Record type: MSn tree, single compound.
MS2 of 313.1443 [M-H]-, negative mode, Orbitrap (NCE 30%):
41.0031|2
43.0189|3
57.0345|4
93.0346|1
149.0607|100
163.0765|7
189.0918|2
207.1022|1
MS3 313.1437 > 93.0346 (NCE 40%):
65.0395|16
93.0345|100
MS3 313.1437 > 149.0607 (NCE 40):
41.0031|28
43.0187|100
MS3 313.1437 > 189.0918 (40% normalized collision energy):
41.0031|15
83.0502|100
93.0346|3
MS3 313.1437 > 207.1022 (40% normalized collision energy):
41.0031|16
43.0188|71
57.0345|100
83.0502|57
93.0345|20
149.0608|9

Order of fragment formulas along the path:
C19H21O4- -(C13H16O3)-> C6H5O-
C19H21O4- -(C10H12O2)-> C9H9O2-
C19H21O4- -(C7H8O2)-> C12H13O2-
C19H21O4- -(C7H6O)-> C12H15O3-
FORMULA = C19H22O4
NP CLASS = Shikimates and Phenylpropanoids > Diarylheptanoids > Linear diarylheptanoids
SMILES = O=C(CCc1ccc(O)cc1)CC(O)CCc1ccc(O)cc1
NAME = Platyphyllonol
